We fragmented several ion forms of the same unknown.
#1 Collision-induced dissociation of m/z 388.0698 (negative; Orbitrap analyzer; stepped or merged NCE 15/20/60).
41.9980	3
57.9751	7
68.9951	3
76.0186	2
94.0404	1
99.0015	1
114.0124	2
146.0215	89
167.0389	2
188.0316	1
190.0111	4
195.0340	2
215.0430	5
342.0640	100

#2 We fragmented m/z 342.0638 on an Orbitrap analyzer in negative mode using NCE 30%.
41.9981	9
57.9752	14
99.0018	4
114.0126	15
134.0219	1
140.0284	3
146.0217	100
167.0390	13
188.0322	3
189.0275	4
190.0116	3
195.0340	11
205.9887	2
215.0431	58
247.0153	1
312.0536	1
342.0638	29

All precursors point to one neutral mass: 343.0716 from 388.0698 as [M+HCOO]-, 343.0711 from 342.0638 as [M-H]-.
- Top-ranked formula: C13H12F3N5OS
- Fragment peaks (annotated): from the [M+HCOO]- precursor, 342.0640 C13H11F3N5OS-, 68.9951 CF3-, 41.9980 CNO-
- Structural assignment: Cc1nnc(N2CC(NC(=O)c3ccc(C(F)(F)F)nc3)C2)s1
